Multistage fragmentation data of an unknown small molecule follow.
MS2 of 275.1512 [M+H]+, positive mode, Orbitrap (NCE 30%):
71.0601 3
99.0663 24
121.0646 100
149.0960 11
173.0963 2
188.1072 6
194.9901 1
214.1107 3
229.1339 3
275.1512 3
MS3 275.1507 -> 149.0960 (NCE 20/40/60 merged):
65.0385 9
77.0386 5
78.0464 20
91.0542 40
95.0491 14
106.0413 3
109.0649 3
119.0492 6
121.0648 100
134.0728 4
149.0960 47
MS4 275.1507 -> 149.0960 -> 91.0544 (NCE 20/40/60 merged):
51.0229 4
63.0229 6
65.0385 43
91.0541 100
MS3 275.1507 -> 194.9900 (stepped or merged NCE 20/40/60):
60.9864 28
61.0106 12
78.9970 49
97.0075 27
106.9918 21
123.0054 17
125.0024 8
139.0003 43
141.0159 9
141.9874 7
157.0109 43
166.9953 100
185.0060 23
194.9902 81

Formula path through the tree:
C14H19N4O2+ -(C4H6N4O)-> C10H13O+ -(C3H6O)-> C7H7+
Molecular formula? C14H18N4O2
Please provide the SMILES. COc1ccc(CC(C)C(=O)Nc2cn(C)nn2)cc1
